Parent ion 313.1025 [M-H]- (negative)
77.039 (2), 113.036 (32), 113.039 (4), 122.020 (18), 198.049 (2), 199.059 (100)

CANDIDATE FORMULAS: C12H13F3N6O (-1.6 ppm), C17H18N2O2S (+2.8 ppm), C9H23ClN6S2 (-5.2 ppm); 52 CHNOPSFCl formulas within 10 ppm
FORMULA: C17H18N2O2S
FRAGMENTS: 199.059 C13H11S-, 122.020 C7H6S-, 113.036 C4H5N2O2-
GROUPS: amide; thioether; benzene ring
SMILES: CC(NC(=O)C(Sc1ccccc1)c1ccccc1)C(N)=O
INSTRUMENT: Bruker timsTOF Pro 2
COLLISION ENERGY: 20/40/60 eV combined
CCS: 175.8
